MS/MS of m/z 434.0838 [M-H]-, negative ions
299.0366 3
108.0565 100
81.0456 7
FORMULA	C18H22BrN5O3
PRECURSOR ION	C18H21BrN5O3-
RDBE	10
CLASS	N-phenylureas
GROUPS	secondary amine, urea, benzene ring, morpholine, aryl bromide
NAME	Rabusertib
SMILES	Cc1cnc(NC(=O)Nc2cc(Br)c(C)cc2OCC2CNCCO2)cn1
INSTRUMENT	Orbitrap ID-X, MSn scans merged into one pseudo-MS2
COLLISION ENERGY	NCE 15/20/40/60 merged
